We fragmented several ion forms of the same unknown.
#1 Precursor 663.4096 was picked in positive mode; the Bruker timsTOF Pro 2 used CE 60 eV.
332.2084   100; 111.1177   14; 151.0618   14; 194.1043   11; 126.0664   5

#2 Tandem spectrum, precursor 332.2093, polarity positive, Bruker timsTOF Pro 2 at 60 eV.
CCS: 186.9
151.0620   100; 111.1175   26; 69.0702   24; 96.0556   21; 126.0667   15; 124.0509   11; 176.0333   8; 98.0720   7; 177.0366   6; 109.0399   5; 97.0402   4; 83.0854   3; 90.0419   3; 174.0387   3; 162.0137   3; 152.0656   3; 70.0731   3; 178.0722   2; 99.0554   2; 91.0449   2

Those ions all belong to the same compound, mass 331.2012 from 663.4096 as [2M+H]+, 331.2020 from 332.2093 as [M+H]+.
Q: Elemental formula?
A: C17H25N5O2
Q: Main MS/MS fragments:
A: from the [M+H]+ precursor, 151.0620 C6H7N4O+; 111.1175 C8H15+; 83.0854 C6H11+; 69.0702 C5H9+
Q: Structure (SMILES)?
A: CC1CC(C)CC(C(=O)N(C)Cc2nnc3c(=O)n(C)ccn23)C1
